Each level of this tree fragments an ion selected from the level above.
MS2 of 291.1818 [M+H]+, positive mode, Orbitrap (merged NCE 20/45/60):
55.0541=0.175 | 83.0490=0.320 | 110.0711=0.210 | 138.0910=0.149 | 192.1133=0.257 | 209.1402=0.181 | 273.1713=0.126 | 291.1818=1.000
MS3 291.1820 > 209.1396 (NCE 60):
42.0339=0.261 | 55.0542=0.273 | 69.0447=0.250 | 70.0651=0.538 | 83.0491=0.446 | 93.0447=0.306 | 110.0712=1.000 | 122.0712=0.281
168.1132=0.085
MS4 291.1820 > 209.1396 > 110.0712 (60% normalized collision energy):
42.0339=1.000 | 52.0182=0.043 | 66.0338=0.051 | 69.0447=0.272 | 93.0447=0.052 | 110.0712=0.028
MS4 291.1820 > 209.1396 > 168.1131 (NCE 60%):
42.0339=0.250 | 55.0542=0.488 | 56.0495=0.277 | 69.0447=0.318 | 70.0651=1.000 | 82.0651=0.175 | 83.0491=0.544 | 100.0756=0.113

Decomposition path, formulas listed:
C15H23N4O2+ -(C5H6O)-> C10H17N4O+ -(C5H9NO)-> C5H8N3+
C15H23N4O2+ -(C5H6O)-> C10H17N4O+ -(C2H3N)-> C8H14N3O+
Provide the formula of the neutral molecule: C15H22N4O2. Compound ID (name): 2-methyl-N-[(3S,4S)-3-[(2-methylpyrimidin-4-yl)amino]oxan-4-yl]cyclopropane-1-carboxamide. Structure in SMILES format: Cc1nccc(NC2COCCC2NC(=O)C2CC2C)n1.
